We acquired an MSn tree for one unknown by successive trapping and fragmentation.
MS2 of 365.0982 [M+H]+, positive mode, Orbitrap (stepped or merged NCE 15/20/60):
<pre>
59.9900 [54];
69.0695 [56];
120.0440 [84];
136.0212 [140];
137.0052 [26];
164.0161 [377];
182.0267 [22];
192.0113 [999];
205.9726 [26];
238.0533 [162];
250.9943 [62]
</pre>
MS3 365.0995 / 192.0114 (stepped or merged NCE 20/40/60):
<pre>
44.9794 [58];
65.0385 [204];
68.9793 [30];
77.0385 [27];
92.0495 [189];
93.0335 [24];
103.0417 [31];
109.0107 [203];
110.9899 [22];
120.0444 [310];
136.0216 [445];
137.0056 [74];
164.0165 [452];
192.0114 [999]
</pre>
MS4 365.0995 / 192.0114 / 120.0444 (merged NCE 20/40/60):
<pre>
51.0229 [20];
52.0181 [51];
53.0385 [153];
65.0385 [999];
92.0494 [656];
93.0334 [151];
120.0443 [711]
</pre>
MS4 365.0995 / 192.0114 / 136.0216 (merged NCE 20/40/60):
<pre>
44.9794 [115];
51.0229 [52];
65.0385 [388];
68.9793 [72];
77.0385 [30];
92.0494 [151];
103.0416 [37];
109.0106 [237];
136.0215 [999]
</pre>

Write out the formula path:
C17H21N2O3S2+, minus C8H15NOS gives C9H6NO2S+, minus C2O2 gives C7H6NS+
Elemental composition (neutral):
C17H20N2O3S2
Which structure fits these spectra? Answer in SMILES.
CCOC(=O)c1c(-c2ccco2)csc1NC(=S)NC1CCCC1
